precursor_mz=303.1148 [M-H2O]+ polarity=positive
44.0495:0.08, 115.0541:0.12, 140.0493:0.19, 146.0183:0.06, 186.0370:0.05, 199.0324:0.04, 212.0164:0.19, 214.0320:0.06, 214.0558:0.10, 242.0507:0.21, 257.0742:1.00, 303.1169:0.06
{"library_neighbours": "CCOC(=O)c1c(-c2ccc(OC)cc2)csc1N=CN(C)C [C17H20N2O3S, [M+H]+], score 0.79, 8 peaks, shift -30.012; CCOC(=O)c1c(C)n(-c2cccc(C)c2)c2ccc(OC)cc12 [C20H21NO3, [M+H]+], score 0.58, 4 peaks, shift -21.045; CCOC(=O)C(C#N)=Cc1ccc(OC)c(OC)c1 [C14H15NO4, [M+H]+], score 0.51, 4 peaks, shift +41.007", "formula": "C14H19N5O2S", "fragments": "44.0495 C2H6N+", "smiles": "COCc1nsc(N2CCC(COc3cnccn3)CC2)n1", "instrument": "Orbitrap ID-X, MSn scans merged into one pseudo-MS2", "collision_energy": "NCE 15/20/40/60 merged"}
